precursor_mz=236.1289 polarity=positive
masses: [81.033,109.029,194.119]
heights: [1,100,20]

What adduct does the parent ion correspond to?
[M+H-H2O]+
Formula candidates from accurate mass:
C13H19NO4 (+3.1 ppm), C8H20ClN5O2 (+6.5 ppm), C13H20ClN3 (-9.4 ppm); 10 CHNOPSFCl formulas within 10 ppm
Give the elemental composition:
C13H19NO4
Detected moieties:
carboxylic acid, amide, furan
Structure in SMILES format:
Cc1ccoc1C(=O)N(CCC(=O)O)CC(C)C
MS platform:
Bruker timsTOF Pro 2
Collision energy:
stepped 20/40/60 eV
Collision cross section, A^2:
147.7
